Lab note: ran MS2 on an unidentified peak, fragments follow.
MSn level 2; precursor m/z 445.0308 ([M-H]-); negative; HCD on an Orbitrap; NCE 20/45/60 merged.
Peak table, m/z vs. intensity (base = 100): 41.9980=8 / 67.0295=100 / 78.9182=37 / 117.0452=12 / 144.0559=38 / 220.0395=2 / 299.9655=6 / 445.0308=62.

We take [M-H]-, so the intact neutral weighs 445.0308 + 1.0073 = 446.0381 Da.
Elemental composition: C22H15BrN4O2, +0.5 ppm, RDBE 17.
Explaining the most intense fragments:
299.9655 C14H7BrNO2-, loss of C8H7N3
144.0559 C8H6N3-, loss of C14H8BrNO2
78.9182 Br-, loss of C22H14N4O2; bromide
67.0295 C3H3N2-, loss of C19H11BrN2O2
41.9980 CNO-, loss of C21H14BrN3O; cyanate
Our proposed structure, O=C(Nc1ccc(C(=O)c2ccc(Br)cc2)cc1)c1ccc(-n2cccn2)nc1, matches the formula C22H15BrN4O2.
